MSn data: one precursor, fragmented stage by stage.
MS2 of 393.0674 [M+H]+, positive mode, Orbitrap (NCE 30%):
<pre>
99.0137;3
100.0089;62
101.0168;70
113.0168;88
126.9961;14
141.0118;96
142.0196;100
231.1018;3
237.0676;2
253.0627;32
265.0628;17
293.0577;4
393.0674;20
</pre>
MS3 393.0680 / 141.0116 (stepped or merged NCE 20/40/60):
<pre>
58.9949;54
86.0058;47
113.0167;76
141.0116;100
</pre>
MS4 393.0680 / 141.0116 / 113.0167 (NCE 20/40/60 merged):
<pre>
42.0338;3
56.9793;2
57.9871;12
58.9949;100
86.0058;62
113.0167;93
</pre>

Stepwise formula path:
C18H18ClN2O4S+, minus C13H13ClO3 gives C5H5N2OS+, minus CO gives C4H5N2S+
formula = C18H17ClN2O4S
name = 2-[(4-butyl-6-chloro-2-oxo-2H-chromen-7-yl)oxy]-N-(1,3-thiazol-2-yl)acetamide
smiles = CCCCc1cc(=O)oc2cc(OCC(=O)Nc3nccs3)c(Cl)cc12
